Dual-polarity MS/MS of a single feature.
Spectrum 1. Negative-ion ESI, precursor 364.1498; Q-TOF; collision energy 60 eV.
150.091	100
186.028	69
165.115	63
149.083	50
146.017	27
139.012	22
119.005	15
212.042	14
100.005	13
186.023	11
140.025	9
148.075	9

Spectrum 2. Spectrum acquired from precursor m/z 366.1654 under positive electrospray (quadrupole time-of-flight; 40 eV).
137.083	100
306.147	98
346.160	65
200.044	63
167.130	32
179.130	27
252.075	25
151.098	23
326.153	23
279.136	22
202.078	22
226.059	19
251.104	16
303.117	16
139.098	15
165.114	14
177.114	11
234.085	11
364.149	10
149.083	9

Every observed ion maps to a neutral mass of 365.1571 from 364.1498 as [M-H]-, 365.1581 from 366.1654 as [M+H]+.
Formula	C16H18F3N7
Fragments	from the [M+H]+ precursor, 346.160 C16H18F2N7+, 306.147 C16H16N7+, 200.044 C8H5F3N3+, 167.130 C8H15N4+, 137.083 C6H9N4+
Smiles	CN(C)c1n[nH]c(C2CCN(c3ccc(C(F)(F)F)c(C#N)n3)CC2)n1
